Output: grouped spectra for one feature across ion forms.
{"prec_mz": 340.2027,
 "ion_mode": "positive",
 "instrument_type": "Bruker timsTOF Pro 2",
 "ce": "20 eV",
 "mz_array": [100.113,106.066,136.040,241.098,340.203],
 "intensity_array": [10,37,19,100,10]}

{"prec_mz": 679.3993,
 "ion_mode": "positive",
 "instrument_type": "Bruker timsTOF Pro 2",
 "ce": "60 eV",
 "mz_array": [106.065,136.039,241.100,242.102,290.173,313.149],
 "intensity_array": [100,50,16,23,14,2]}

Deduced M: 339.1954 from 340.2027 as [M+H]+; 339.1960 from 679.3993 as [2M+H]+.
1. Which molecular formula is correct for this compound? C20H25N3O2
2. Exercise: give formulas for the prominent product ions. from the [2M+H]+ precursor, 136.039 C7H6NO2+; 106.065 C7H8N+
3. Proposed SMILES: Cc1cc(=O)[nH]cc1C(=O)Nc1ccc(CN2CCCCCC2)cc1
